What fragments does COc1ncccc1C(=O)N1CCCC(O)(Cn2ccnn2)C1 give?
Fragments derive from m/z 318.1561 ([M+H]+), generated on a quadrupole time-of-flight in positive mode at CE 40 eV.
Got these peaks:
<mass_to_charge>136.040 78.035 80.050 106.030 108.045 96.082</mass_to_charge>
<abundance>100 10 6 4 4 3</abundance>
Ion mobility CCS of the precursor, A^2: 170.4
